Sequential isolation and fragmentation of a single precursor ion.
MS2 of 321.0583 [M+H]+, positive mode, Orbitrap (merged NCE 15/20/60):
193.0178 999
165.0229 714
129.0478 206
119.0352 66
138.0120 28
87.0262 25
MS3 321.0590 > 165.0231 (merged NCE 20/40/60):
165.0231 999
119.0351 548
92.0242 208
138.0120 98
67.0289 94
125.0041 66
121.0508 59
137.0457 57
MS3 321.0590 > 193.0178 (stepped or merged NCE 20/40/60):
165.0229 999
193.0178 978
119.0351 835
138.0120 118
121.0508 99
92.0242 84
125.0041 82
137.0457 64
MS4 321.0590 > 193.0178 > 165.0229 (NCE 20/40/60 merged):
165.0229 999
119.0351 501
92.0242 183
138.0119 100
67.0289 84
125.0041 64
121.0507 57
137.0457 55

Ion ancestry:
C12H13N6OS2+ -(C6H8N2OS)-> C6H5N4S+
C12H13N6OS2+ -(C5H8N2S)-> C7H5N4OS+ -(CO)-> C6H5N4S+
FORMULA	C12H12N6OS2
SMILES	n1c[nH]c2c(SCC(=O)Nc3nc(C)c(C)s3)ncnc12
